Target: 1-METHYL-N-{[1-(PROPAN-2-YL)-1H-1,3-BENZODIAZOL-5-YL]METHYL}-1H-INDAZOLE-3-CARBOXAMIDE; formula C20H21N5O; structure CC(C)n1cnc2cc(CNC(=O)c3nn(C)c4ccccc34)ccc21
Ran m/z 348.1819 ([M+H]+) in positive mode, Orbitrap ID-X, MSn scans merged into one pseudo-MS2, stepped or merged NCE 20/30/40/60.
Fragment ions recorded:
51.0229:90
65.0385:25
77.0385:111
95.0490:100
104.0493:227
105.0446:44
119.0603:110
131.0602:999
159.0552:67
161.1073:67
173.1074:779
348.1819:273
